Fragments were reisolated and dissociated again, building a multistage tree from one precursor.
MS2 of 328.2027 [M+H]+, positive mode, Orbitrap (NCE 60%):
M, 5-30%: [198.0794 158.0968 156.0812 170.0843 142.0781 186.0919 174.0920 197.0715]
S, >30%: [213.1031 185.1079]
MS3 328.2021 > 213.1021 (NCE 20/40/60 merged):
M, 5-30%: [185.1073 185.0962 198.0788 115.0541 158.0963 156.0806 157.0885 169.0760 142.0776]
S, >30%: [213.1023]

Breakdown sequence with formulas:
C19H26N3O2+ -(C6H13NO)-> C13H13N2O+
Formula	C19H25N3O2
Smiles	Cc1ccc(-c2ccc(=O)n(CC(=O)NCCC(C)C)n2)cc1C
